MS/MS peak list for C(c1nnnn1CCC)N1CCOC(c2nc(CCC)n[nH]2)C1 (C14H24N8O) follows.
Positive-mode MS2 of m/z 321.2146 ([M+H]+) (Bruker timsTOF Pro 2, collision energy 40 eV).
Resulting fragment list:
84.045(9), 98.061(9), 109.064(2), 112.088(2), 126.103(4), 138.103(100), 162.103(3), 179.130(7), 181.109(3), 181.145(28), 191.130(4), 209.140(36)
CCS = 176.8
